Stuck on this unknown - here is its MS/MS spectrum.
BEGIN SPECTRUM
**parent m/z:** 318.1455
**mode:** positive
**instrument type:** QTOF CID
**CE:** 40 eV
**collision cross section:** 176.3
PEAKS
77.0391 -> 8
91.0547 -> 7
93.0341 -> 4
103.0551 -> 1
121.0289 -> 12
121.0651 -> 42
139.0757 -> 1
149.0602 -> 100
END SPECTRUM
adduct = [M+H]+
diagnostic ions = 77.0391 = phenyl
formula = C16H19N3O4
rdbe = 9
smiles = CCOc1cccc(C(=O)N2CCOCC2c2nnc(C)o2)c1
